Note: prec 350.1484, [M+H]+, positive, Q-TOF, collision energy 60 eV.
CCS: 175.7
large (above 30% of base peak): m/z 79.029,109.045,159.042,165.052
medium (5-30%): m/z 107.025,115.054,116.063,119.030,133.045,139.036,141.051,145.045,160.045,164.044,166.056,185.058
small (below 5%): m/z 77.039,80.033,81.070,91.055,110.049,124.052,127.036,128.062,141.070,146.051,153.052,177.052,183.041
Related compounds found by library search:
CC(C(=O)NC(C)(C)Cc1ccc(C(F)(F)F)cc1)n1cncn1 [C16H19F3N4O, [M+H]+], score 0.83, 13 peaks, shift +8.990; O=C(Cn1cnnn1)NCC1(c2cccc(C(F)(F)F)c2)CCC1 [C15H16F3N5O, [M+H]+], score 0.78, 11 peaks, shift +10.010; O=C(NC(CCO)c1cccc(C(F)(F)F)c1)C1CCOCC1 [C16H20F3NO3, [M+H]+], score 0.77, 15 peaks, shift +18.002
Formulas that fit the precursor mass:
C15H28ClN3S2 (-0.6 ppm), C20H22ClF2N (+0.7 ppm), C18H18F3N3O (+2.7 ppm), C10H26ClFN5O3P (-9.9 ppm); 62 CHNOPSFCl formulas within 10 ppm
Formula:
C18H18F3N3O
What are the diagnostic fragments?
77.039 = phenyl
Give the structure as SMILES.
C(=O)(NCC1(c2cccc(C(F)(F)F)c2)CCCC1)c1cnccn1
